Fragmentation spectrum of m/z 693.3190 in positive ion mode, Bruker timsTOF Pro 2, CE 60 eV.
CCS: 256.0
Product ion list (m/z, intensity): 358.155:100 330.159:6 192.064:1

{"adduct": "[2M+Na]+", "neutral_mass": "335.1645", "precursor_ion": "C34H44F2N6NaO6+", "formula": "C17H22FN3O3", "rdbe": "8", "groups": "amide, lactam, alcohol, aniline nitrogen, benzene ring, aryl fluoride", "smiles": "CN1CCN(C(=O)CN2CCCCC(O)C2=O)c2ccc(F)cc21"}
